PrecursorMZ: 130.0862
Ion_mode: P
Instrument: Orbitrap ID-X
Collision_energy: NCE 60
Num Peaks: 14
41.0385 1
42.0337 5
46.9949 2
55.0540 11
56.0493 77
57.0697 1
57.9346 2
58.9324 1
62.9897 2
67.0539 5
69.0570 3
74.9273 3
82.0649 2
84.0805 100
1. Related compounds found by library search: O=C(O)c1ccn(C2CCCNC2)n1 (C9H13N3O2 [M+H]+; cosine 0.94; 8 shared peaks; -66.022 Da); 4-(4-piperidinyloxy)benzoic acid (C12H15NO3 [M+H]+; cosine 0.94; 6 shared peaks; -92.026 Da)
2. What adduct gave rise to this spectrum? [M+H]+
3. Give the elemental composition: C6H11NO2
4. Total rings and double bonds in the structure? 2
5. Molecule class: Amino acids, peptides, and analogues
6. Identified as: pipecolate
7. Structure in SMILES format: O=C(O)C1CCCCN1
